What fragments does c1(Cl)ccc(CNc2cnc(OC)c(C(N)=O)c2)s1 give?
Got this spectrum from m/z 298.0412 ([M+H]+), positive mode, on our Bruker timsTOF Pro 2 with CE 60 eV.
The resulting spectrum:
low abundance: 68.980, 78.940, 80.013, 94.995, 96.002, 107.024, 135.018, 160.022. less abundant: 87.000, 93.045. abundant: 130.972.
Ion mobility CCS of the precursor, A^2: 162.6
